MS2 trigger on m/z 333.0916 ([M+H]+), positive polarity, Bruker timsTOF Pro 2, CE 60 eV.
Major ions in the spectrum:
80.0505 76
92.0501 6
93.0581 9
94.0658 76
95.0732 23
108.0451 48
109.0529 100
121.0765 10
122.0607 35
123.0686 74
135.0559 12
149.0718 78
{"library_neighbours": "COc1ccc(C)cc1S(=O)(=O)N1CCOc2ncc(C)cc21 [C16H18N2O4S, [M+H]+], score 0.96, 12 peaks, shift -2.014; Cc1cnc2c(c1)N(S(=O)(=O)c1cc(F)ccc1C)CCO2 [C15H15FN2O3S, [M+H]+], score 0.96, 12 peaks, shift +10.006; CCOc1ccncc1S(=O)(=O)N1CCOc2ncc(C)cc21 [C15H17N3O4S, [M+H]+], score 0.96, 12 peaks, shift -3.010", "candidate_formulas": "C14H10F2N6O2 (+3.0 ppm), C16H16N2O4S (+3.8 ppm), C10H17N6O3PS (+6.9 ppm), C10H21O10P (-8.8 ppm); 89 CHNOPSFCl formulas within 10 ppm", "formula": "C16H16N2O4S", "fragments": "149.0718 C8H9N2O+, 109.0529 C6H7NO+, 80.0505 C5H6N+", "smiles": "Cc1cnc2c(c1)N(S(=O)(=O)c1cccc3c1OCC3)CCO2", "name": "1-(2,3-dihydro-1-benzofuran-7-sulfonyl)-7-methyl-1H,2H,3H-pyrido[2,3-b][1,4]oxazine"}
